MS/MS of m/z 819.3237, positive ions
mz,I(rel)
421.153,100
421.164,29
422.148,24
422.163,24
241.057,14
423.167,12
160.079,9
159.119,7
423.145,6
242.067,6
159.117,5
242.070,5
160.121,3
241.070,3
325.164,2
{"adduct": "[2M+Na]+", "neutral_mass": "398.1664", "formula": "C22H26N2O3S", "rdbe": "11", "smiles": "CC(C)c1ccc2c(c1)C(NC(=O)c1cc3c(c(S(N)(=O)=O)c1)CCC3)CC2", "instrument": "Bruker timsTOF Pro 2", "collision_energy": "60 eV", "ccs": "270.0"}
